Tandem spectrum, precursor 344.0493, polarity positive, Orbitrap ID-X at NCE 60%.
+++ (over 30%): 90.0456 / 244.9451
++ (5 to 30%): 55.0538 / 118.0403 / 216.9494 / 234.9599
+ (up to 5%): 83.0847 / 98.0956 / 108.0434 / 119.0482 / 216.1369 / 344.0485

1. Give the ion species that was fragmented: [M+H]+
2. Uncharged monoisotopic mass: 343.0433
3. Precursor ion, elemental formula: C14H19INO+
4. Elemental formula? C14H18INO
5. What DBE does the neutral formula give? 6
6. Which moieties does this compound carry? amide; benzene ring
7. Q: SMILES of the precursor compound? Cc1ccc(C(=O)N2CCCCCC2)cc1I
